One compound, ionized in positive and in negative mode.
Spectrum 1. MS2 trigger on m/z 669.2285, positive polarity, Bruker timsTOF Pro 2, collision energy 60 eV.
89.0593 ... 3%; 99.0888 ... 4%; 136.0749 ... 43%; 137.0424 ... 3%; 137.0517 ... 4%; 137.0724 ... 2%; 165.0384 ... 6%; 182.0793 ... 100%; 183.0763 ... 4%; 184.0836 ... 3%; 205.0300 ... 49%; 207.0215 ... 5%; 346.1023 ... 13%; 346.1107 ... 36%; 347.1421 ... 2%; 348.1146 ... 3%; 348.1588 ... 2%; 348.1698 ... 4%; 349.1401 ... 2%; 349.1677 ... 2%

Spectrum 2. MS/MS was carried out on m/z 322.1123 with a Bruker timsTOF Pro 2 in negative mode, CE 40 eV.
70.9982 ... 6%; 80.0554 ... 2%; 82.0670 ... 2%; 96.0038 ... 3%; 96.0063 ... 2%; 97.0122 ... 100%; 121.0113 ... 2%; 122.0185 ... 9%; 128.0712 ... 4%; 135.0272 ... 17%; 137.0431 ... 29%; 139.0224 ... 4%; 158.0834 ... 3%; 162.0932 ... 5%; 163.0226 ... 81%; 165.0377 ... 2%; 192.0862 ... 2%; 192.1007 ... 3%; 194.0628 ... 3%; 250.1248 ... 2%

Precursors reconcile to 323.1196 from 669.2285 as [2M+Na]+, 323.1196 from 322.1123 as [M-H]-.
{"formula": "C16H21NO4S", "fragments": "from the [2M+Na]+ precursor, 182.0793 C7H13NNaO3+; 137.0424 C8H9S+; 136.0749 C8H10NO+", "smiles": "C1CC(N(CC(=O)O)C(=O)C2CC2c2sccc2C)CCO1"}
